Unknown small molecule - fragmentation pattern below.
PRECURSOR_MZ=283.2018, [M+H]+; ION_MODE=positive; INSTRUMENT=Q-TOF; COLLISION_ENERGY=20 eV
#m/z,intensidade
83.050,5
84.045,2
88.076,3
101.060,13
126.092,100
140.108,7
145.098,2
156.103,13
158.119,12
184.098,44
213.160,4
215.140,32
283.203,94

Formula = C15H26N2O3
Name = N-cyclopentyl-N,7-dimethyl-2,6-dioxa-9-azaspiro[4.5]decane-9-carboxamide
Smiles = CC1CN(C(=O)N(C)C2CCCC2)CC2(CCOC2)O1
